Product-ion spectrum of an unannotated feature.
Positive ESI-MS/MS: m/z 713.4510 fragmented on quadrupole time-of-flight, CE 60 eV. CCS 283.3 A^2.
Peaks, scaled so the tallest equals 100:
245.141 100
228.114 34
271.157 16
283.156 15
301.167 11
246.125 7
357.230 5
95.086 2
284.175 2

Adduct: [2M+H]+
Formula: C20H28N4O2
Smiles: Cc1nc(C(=O)NC2CCOC(C)(C)C2)nn1-c1ccccc1C(C)C
